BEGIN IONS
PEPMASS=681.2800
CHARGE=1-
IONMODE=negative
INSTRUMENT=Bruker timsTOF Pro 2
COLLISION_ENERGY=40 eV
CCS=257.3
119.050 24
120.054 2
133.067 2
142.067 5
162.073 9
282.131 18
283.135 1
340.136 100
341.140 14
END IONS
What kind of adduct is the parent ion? [2M-H]-
Which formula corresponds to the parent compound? C17H21F2NO4
Precursor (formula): C34H41F4N2O8-
Resolved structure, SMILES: CC(NC(=O)C1CCC(F)(F)CC1)c1ccc(OCC(=O)O)cc1
